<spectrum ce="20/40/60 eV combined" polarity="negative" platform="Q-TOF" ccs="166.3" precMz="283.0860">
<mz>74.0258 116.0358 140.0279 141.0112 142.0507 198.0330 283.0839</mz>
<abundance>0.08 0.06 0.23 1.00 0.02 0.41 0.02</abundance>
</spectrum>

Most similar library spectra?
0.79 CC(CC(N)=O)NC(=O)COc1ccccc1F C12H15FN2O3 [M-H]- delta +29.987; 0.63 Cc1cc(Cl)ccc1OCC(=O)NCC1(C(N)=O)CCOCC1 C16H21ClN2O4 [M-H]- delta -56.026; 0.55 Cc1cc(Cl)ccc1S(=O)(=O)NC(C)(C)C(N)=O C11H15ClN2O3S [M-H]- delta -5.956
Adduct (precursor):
[M-H]-
Neutral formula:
C13H17ClN2O3
Annotation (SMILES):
c1c(Cl)ccc(OCC(=O)NC(C)CC(N)=O)c1C
